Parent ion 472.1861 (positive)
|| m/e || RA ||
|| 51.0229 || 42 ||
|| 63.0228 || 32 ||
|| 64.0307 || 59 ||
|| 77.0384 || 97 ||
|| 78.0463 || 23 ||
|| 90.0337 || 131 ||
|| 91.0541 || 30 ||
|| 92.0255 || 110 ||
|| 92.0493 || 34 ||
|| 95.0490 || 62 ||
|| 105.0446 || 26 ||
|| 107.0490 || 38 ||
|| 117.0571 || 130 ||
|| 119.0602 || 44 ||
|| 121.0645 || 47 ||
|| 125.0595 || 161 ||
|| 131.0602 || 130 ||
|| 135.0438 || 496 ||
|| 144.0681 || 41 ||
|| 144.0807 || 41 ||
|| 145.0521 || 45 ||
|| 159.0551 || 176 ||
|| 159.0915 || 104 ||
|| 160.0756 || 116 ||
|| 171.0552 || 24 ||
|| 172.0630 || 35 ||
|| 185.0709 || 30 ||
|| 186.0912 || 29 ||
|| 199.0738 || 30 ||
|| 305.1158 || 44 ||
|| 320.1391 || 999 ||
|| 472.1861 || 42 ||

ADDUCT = [M+H]+
NEUTRAL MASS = 471.1794
FORMULA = C27H25N3O5
PRECURSOR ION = C27H26N3O5+
FRAGMENTS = 320.1391 C19H18N3O2+; 159.0915 C10H11N2+; 135.0438 C8H7O2+; 92.0255 C6H4O+; 77.0384 C6H5+
SMILES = COc1cccc(C(=O)N(C(=O)c2cccc(OC)c2)c2c(C)n(C)n(-c3ccccc3)c2=O)c1
INSTRUMENT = Orbitrap ID-X, MSn scans merged into one pseudo-MS2
COLLISION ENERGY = NCE 15/20/40/60 merged
